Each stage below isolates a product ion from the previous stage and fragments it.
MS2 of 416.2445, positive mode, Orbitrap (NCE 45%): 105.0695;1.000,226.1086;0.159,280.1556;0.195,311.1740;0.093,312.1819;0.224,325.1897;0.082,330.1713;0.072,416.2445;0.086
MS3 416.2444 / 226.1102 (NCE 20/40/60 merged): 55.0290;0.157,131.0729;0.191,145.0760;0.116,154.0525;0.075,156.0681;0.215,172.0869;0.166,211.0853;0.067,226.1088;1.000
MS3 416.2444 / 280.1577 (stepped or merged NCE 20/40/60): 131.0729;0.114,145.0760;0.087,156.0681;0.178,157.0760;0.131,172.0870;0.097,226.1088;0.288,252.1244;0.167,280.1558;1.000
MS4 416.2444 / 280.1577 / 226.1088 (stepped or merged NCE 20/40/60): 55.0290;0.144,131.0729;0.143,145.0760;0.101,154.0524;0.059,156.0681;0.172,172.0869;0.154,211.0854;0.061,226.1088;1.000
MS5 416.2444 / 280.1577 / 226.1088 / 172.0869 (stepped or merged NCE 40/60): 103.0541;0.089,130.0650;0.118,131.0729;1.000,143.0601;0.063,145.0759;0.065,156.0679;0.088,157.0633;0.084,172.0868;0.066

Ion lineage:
C25H30N5O+, minus C9H12O gives C16H18N5+, minus C4H6 gives C12H12N5+, minus C2H2N2 gives C10H10N3+
{"adduct": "[M+H]+", "formula": "C25H29N5O", "smiles": "COCC1CCN(c2nnc(-c3cn(C)c4ccccc34)n2CCc2ccccc2)C1"}
